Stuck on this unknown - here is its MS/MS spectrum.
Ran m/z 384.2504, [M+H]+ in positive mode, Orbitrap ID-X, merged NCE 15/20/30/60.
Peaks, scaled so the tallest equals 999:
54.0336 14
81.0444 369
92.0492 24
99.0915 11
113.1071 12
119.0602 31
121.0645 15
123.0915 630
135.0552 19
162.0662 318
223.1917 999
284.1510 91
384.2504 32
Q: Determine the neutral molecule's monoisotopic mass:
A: 383.2434
Q: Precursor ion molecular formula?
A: C20H30N7O+
Q: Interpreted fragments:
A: 223.1917 C12H23N4+, 162.0662 C8H8N3O+, 123.0915 C7H11N2+, 119.0602 C7H7N2+, 81.0444 C4H5N2+
Q: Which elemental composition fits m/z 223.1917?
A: C12H23N4+
Q: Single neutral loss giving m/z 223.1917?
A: C8H7N3O
Q: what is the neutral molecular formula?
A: C20H29N7O
Q: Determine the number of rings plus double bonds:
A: 10
Q: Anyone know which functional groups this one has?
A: tertiary amine, urea, pyrazole
Q: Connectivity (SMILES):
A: CCCn1cc(CN2CCCN(C(=O)Nc3ccc(C4CC4)nn3)CC2)cn1
